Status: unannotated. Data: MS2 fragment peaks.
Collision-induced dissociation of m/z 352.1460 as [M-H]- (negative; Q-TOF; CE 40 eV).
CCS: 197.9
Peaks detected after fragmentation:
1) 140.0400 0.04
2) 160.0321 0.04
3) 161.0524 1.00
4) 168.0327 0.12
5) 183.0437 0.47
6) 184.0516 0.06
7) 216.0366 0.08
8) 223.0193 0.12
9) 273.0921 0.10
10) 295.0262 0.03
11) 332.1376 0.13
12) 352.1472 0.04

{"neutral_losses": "FH (hydrogen fluoride) to 332.1376", "formula": "C20H20FN3O2", "smiles": "O=C(NC(CCCO)c1ccccc1)c1c[nH]nc1-c1ccccc1F"}
